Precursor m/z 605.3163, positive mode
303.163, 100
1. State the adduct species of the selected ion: [2M+H]+
2. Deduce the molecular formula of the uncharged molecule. C16H19FN4O
3. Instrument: Bruker timsTOF Pro 2
4. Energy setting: 40 eV
5. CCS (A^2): 242.4
